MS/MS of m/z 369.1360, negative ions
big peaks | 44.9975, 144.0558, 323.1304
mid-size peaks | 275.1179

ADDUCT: [M+HCOO]-
CANDIDATE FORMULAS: C13H17F5N4 (+1.4 ppm), C11H25N4O3PS (-2.2 ppm), C18H17FN4O (-2.6 ppm), C10H19ClF2N8 (-3.5 ppm); 22 CHNOPSFCl formulas within 5 ppm
FORMULA: C18H17FN4O
FRAGMENTS: 323.1304 C18H16FN4O-
SMILES: Cc1cccc(C(=O)NCCn2cc(-c3ccccc3)nn2)c1F
INSTRUMENT: Orbitrap ID-X
COLLISION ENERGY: NCE 15
